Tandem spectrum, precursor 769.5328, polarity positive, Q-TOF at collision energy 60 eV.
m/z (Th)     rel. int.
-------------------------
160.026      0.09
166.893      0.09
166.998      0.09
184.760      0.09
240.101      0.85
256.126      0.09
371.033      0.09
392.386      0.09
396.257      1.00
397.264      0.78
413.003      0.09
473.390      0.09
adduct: [2M+Na]+
formula: C22H35N3O2
smiles: COc1ccc2c(c1)CCCC2CNC(=O)NC1CCN(CC(C)C)CC1
